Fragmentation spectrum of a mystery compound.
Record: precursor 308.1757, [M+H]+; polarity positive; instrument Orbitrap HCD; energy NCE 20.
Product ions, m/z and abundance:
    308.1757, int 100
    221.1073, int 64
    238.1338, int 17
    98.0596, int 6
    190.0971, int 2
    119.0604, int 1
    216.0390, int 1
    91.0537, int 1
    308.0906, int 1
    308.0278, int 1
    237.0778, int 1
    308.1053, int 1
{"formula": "C19H21N3O", "smiles": "c1cccc2[nH]c(C(Cc3ccccc3)NC(=O)C(C)C)nc12"}
